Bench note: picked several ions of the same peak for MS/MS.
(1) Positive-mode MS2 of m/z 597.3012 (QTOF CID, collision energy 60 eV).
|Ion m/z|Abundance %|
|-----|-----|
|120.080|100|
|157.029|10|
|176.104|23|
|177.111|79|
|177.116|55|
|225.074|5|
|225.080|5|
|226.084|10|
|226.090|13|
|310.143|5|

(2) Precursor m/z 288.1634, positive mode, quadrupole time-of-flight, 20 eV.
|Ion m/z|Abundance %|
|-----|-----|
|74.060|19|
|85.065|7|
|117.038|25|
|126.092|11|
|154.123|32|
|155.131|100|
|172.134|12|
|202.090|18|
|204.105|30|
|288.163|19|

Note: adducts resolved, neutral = 287.1560 from 597.3012 as [2M+Na]+; 287.1561 from 288.1634 as [M+H]+.
Top-ranked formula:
C14H25NO3S
Top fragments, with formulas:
from the [2M+Na]+ precursor, 226.090 C11H16NO2S+, 176.104 C9H15NNaO+, 157.029 C5H10NaO2S+, 120.080 C8H10N+
Resolved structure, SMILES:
CC1OCCC1S(=O)C(C)C(=O)NC1CCCCC1
Which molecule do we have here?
N-cyclohexyl-2-[(2-methyloxolan-3-yl)sulfinyl]propanamide
